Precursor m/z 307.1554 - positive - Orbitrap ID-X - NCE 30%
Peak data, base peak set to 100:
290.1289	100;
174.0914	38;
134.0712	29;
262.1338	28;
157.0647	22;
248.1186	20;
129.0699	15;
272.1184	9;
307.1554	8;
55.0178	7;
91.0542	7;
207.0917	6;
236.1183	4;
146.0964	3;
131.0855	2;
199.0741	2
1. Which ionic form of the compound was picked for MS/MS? [M+H]+
2. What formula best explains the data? C18H18N4O
3. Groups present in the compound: lactam; aniline nitrogen; nitrile; benzene ring; pyridine
4. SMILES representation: Cc1cc(NC2CCC(=O)NC2c2ccccc2)ncc1C#N
5. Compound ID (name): rac-4-methyl-6-{[(2R,3S)-6-oxo-2-phenylpiperidin-3-yl]amino}pyridine-3-carbonitrile
